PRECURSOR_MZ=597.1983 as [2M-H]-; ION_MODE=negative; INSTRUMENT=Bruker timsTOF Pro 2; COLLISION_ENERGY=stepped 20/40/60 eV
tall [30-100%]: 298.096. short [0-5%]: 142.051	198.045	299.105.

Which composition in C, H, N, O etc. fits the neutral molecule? C13H18ClN3O3
Which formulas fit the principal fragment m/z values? 298.096 C13H17ClN3O3-
Structural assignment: CC(C)c1ncc(Cl)c(C(=O)NCC(C)(C)C(=O)O)n1
Title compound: 3-{[5-chloro-2-(propan-2-yl)pyrimidin-4-yl]formamido}-2,2-dimethylpropanoic acid
